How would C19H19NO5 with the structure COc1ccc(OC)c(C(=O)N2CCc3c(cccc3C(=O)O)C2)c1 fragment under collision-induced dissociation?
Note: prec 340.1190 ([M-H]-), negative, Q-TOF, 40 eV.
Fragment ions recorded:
92.026/22 C6H4O-
107.048/4 C7H7O-
136.040/6 C7H6NO2-
148.016/100 C8H4O3-
163.043/9
234.056/8 C15H8NO2-
246.057/3 C16H8NO2-
246.094/3 C17H12NO-
247.064/4
248.073/4 C16H10NO2-
249.081/17
251.096/9
Ion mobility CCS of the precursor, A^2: 207.3
